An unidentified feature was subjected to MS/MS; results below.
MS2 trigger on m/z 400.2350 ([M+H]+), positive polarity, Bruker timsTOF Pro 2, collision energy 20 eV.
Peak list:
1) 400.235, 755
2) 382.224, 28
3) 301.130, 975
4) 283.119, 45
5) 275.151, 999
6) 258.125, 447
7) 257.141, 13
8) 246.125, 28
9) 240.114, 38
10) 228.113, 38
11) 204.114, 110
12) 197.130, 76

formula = C21H29N5O3
smiles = C(CC(=O)Nc1c(C)n(C)n(-c2ccccc2)c1=O)NC(=O)NC1CCCCC1
name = 3-[(cyclohexylcarbamoyl)amino]-N-(1,5-dimethyl-3-oxo-2-phenyl-2,3-dihydro-1H-pyrazol-4-yl)propanamide
